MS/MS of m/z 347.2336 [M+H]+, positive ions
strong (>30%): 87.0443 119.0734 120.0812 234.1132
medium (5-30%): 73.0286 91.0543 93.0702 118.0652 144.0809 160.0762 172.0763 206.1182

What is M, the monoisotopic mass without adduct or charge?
346.2256
Formulas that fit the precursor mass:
C20H30N2O3 (+2.0 ppm), C18H32F2N2S (+2.6 ppm), C17H34N2O3S (-7.8 ppm), C18H29F3N2O (+9.0 ppm); 20 CHNOPSFCl formulas within 10 ppm
Elemental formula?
C20H30N2O3
What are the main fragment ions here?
234.1132 C13H16NO3+, 206.1182 C12H16NO2+, 172.0763 C11H10NO+, 160.0762 C10H10NO+, 120.0812 C8H10N+, 119.0734 C8H9N+, 93.0702 C7H9+, 87.0443 C4H7O2+
What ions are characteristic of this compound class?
91.0543 = benzyl/tropylium
Report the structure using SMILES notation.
CC1CC(C)CN(Cc2ccc(CNC(=O)C3COCCO3)cc2)C1
Which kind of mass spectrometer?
Bruker timsTOF Pro 2
Collision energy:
40 eV
CCS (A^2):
194.3
